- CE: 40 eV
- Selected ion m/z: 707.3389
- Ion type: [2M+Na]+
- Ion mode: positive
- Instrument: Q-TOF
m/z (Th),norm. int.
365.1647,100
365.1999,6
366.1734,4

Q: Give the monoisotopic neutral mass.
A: 342.1744
Q: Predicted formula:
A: C20H23FN2O2
